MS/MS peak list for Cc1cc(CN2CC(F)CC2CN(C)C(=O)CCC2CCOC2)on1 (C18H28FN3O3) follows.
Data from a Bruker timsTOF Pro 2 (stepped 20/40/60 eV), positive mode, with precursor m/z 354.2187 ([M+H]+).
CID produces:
mz | 68.050 | 81.071 | 83.050 | 94.066 | 96.045 | 96.081 | 102.072 | 114.072 | 128.088 | 177.103 | 197.109 | 228.150 | 334.213 | 354.220
Abund | 3 | 2 | 10 | 5 | 30 | 6 | 3 | 10 | 3 | 7 | 54 | 10 | 3 | 100
ion | C4H6N+ | C6H9+ | C5H7O+ | - | C5H6NO+ | C6H10N+ | C5H9FN+ | C6H9FN+ | C7H11FN+ | - | C10H14FN2O+ | C14H18N3+ | C18H28N3O3+ | C18H29FN3O3+
